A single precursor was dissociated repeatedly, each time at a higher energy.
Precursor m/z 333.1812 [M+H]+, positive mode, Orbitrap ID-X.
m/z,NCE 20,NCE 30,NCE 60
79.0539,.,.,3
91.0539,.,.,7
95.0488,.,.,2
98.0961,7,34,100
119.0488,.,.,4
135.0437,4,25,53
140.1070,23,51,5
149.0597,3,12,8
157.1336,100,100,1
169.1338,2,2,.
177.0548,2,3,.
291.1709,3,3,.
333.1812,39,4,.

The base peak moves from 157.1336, C8H17N2O+, at the lowest energy to 98.0961, C6H12N+, at the highest.
fragments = 157.1336 C8H17N2O+; 149.0597 C9H9O2+; 140.1070 C8H14NO+; 135.0437 C8H7O2+; 98.0961 C6H12N+
formula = C18H24N2O4
smiles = CC(=O)N1CCC(CNC(=O)CCc2cccc3c2OCO3)CC1
